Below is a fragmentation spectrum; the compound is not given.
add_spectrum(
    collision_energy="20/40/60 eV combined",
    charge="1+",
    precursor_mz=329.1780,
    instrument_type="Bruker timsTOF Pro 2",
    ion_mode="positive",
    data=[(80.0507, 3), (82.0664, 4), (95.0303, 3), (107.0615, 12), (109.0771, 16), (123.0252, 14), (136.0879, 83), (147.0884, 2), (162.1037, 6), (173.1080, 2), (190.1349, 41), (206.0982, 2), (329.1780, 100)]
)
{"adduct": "[M+H]+", "formula": "C18H21FN4O", "smiles": "Cc1cnc(C)c(N2CCC(NC(=O)c3ccccc3F)CC2)n1"}
